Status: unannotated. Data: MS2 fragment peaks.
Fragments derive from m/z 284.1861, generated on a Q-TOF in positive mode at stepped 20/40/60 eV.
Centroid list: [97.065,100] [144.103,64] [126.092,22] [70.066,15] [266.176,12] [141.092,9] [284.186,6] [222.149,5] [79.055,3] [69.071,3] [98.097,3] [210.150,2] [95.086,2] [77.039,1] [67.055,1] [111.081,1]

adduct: [M+H]+
formula: C15H25NO4
smiles: CC(CN(C(=O)C1C(C)OC(C)C1C)C1CC1)C(=O)O
